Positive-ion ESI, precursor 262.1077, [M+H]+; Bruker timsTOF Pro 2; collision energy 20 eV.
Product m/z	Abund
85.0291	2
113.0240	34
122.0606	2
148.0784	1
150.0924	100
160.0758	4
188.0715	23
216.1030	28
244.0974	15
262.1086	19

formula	C14H15NO4
smiles	O=C(O)C1CC1C(=O)N1CCCc2cccc(O)c21
name	rac-(1R,2R)-2-(8-hydroxy-1,2,3,4-tetrahydroquinoline-1-carbonyl)cyclopropane-1-carboxylic acid
